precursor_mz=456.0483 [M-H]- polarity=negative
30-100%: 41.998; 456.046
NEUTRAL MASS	457.0555
CANDIDATE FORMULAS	C18H14F3N3O6S (+0.1 ppm), C17H20F4NO3PS2 (-0.6 ppm), C17H9F6N7S (+2.5 ppm), C22H12N5O5P (-4.4 ppm); 178 CHNOPSFCl formulas within 5 ppm
FORMULA	C18H14F3N3O6S
FRAGMENTS	41.998 CNO-
DIAGNOSTIC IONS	41.998 = cyanate
CLASS	Diphenylethers
SMILES	Cc1cc(-n2c(=O)[nH]c(=O)n(C)c2=O)ccc1Oc1ccc(S(=O)(=O)C(F)(F)F)cc1
NAME	Ponazuril
INSTRUMENT	Orbitrap ID-X
COLLISION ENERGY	NCE 20
